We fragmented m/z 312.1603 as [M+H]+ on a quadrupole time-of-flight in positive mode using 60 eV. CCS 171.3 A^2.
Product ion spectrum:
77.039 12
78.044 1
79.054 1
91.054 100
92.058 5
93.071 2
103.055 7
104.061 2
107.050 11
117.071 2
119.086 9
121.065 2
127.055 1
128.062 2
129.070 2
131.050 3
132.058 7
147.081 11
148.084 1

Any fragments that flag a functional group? 91.054 = benzyl/tropylium; 77.039 = phenyl. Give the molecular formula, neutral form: C19H21NO3. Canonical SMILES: C1COc2ccccc2C1(C)C(=O)NCCc1cccc(O)c1.
